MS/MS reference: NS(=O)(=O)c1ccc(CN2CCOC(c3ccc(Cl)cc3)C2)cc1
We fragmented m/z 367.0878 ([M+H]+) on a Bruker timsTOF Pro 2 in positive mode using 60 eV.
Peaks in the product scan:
strong (>30%): 106.066 107.050
medium (5-30%): 77.039 79.055
weak (<5%): 130.066 131.073
